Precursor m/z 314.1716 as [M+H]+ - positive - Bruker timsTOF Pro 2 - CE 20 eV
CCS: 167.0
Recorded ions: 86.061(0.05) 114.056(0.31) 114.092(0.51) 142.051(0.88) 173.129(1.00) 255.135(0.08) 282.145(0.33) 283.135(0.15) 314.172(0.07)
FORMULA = C14H23N3O5
SMILES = CNC(=O)C1(COC)CCCN1C(=O)CN1CCOCC1=O
